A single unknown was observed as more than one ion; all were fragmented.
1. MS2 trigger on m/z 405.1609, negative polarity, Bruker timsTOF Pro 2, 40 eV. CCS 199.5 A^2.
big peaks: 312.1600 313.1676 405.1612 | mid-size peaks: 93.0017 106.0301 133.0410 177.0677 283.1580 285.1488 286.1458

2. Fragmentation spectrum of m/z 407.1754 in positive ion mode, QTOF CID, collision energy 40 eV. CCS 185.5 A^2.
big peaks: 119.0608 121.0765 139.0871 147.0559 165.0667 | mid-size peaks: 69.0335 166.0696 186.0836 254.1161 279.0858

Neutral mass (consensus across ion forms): 406.1682 from 405.1609 as [M-H]-; 406.1681 from 407.1754 as [M+H]+
- Candidate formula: C19H26N4O4S
- Product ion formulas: from the [M-H]- precursor, 313.1676 C17H21N4O2-; 283.1580 C16H19N4O-; 177.0677 C9H9N2O2-; 133.0410 C7H5N2O-; 93.0017 C2H5O2S-
- Enter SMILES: CCS(=O)(=O)Nc1ccc(NC(=O)C2CCOC2c2ccnn2C(C)C)cc1
